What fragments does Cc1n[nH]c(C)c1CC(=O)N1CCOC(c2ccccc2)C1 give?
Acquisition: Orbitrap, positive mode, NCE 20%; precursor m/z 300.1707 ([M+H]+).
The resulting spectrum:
{x = 300.171 i = 1000 assignment = C17H22N3O2+ | x = 164.107 i = 207 assignment = C10H14NO+ | x = 137.071 i = 22 assignment = C7H9N2O+ | x = 109.076 i = 146 assignment = C6H9N2+}
